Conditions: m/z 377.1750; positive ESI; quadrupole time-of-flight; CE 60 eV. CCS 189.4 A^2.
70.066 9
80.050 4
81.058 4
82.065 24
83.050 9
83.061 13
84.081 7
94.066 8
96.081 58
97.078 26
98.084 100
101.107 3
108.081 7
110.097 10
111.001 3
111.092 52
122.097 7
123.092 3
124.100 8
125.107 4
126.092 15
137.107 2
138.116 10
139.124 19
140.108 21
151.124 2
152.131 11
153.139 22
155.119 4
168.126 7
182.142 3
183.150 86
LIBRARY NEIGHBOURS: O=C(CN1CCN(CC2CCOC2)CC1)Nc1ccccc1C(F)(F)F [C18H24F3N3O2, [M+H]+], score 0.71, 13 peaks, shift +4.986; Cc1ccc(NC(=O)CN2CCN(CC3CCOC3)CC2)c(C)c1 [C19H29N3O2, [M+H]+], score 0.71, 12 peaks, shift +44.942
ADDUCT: [M+H]+
NEUTRAL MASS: 376.1666
CANDIDATE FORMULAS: C19H27F3O2S (-1.8 ppm), C19H25ClN4O2 (+3.0 ppm), C22H21FN4O (-5.9 ppm), C12H22ClFN10O (+7.1 ppm); 92 CHNOPSFCl formulas within 10 ppm
FORMULA: C19H25ClN4O2
SMILES: Clc1cccc(-c2noc(CCN3CCN(C4CCOCC4)CC3)n2)c1
